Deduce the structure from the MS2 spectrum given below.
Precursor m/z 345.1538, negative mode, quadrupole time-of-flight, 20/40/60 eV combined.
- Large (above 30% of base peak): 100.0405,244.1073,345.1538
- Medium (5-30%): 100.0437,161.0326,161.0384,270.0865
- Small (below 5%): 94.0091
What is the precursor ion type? [M-H]-. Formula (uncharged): C15H21F3N4O2. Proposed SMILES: CC(O)CNC(=O)NC1CCN(c2ccc(C(F)(F)F)cn2)CC1.
